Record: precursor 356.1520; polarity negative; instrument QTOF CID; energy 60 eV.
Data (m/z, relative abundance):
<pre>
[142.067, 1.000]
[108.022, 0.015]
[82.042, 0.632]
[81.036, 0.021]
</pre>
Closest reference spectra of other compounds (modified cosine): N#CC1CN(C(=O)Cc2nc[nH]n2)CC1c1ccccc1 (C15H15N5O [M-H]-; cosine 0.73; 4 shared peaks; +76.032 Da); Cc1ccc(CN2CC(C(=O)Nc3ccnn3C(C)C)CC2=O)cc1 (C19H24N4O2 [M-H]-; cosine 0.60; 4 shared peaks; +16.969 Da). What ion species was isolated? [M-H]-. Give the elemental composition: C21H19N5O. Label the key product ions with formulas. 142.067 C10H8N-, 82.042 C3H4N3-. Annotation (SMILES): O=C(Nc1ccn(CCc2ccncc2)n1)Nc1cccc2ccccc12.
